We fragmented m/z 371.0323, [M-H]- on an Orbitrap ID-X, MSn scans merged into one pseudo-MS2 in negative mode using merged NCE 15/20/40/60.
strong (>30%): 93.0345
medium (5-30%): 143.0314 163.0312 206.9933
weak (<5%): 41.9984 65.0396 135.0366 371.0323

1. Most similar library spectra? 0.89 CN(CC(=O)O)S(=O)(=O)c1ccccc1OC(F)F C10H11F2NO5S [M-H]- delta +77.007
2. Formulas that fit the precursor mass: C15H11F3N2O4S (+1.1 ppm), C20H8F4O3 (-3.7 ppm), C16H14ClFO7 (-4.4 ppm); 99 CHNOPSFCl formulas within 5 ppm
3. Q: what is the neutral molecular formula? C15H11F3N2O4S
4. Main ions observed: 206.9933 C7H5F2O3S-, 163.0312 C8H4FN2O-, 93.0345 C6H5O-
5. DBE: 10
6. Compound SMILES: O=C1CN(S(=O)(=O)c2ccccc2OC(F)F)c2cccc(F)c2N1
